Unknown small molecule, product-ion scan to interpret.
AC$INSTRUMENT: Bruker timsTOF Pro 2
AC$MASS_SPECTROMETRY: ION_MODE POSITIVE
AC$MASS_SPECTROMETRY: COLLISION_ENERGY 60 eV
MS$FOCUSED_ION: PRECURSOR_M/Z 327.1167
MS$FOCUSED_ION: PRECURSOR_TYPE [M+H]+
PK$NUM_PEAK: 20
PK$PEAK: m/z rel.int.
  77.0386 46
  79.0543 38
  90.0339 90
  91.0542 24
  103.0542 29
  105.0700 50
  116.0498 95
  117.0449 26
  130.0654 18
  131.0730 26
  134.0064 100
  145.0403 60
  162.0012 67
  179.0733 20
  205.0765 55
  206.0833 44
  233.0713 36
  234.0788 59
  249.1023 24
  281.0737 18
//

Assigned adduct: [M+H]+. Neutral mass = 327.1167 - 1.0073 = 326.1094 Da.
Formula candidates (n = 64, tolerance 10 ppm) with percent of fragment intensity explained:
C18H18N2O2S +1.6 ppm, 100%
C15H19FN2O3S -1.9 ppm, 77%
C10H14N8O5 +2.2 ppm, 74%
C13H13F3N6O -2.7 ppm, 80%
C13H19ClN6S +4.2 ppm, 87%
C18H18N2O2S is favoured by the fragmentation data (+1.6 ppm; RDBE 11).
How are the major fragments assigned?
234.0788 C15H10N2O+, loss of C3H9OS
233.0713 C15H9N2O+, loss of C3H10OS
206.0833 C14H10N2+, loss of C4H9O2S
205.0765 C14H9N2+, loss of C4H10O2S
162.0012 C8H4NOS+, loss of C10H15NO
145.0403 C8H5N2O+, loss of C10H14OS
105.0700 C8H9+, loss of C10H10N2O2S
103.0542 C8H7+, loss of C10H12N2O2S
77.0386 C6H5+, loss of C12H14N2O2S; phenyl
Substructures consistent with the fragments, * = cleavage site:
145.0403 *c1nc2ccccc2c(=O)n1*
105.0700 *c1cc(C)cc(C)c1
103.0542 *c1cc(C)cc(C)c1
Pretty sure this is 3-(3,5-dimethylphenyl)-2-[(2-hydroxyethyl)sulfanyl]-3,4-dihydroquinazolin-4-one, C18H18N2O2S, SMILES Cc1cc(C)cc(-n2c(SCCO)nc3ccccc3c2=O)c1.
